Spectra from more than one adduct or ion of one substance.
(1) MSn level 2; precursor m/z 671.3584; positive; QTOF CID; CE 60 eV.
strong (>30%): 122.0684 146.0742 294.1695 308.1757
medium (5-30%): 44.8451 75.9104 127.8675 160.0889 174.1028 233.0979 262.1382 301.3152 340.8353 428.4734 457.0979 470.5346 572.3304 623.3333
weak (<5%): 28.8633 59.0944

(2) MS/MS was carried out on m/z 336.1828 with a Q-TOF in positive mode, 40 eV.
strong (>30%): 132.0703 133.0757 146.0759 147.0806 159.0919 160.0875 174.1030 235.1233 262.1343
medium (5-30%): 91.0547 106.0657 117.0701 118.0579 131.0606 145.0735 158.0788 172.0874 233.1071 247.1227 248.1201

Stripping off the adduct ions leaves 335.1756 from 671.3584 as [2M+H]+; 335.1755 from 336.1828 as [M+H]+.
Which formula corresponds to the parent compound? C19H21N5O. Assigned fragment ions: from the [2M+H]+ precursor, 294.1695 C17H20N5+. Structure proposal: Cc1ccc(-n2nnnc2N2CCOC(C)(c3ccccc3)C2)cc1.
